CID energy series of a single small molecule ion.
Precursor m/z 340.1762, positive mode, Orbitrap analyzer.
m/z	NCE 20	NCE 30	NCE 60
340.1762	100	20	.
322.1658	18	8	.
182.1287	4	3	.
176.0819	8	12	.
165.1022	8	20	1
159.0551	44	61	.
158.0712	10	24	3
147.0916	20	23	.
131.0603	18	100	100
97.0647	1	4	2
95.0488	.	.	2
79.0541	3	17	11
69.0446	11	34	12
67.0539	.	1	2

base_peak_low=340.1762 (C18H22N5O2+); base_peak_high=131.0603 (C8H7N2+)
Which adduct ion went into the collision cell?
[M+H]+
Which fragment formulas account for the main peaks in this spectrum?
322.1658 C18H20N5O+, 176.0819 C9H10N3O+, 165.1022 C9H13N2O+, 159.0551 C9H7N2O+, 158.0712 C9H8N3+, 147.0916 C9H11N2+, 131.0603 C8H7N2+, 79.0541 C6H7+
Write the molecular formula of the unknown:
C18H21N5O2
Identify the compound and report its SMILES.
O=C(Cc1c[nH]c2cccnc12)NC1CC(Cn2cccn2)CC1O
